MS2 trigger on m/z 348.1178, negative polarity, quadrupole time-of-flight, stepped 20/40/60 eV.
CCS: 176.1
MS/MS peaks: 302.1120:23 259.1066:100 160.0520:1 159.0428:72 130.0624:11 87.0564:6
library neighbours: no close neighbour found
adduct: [M+HCOO]-
formula: C13H16F3N3O2
fragments: 302.1120 C13H15F3N3O2-, 259.1066 C12H14F3N2O-, 159.0428 C8H6F3-
name: 2-(carbamoylamino)-N-{2-[4-(trifluoromethyl)phenyl]ethyl}propanamide
smiles: C(=O)(NCCc1ccc(C(F)(F)F)cc1)C(C)NC(N)=O
